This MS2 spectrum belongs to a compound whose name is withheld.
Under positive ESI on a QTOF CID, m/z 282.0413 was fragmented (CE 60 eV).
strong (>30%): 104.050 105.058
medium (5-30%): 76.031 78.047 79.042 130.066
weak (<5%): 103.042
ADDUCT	[M+H]+
FORMULA	C10H10F3NO3S
RDBE	5
SMILES	FC(F)(F)S(=O)(=O)c1ccc(N2CC(O)C2)cc1
NAME	1-(4-trifluoromethanesulfonylphenyl)azetidin-3-ol
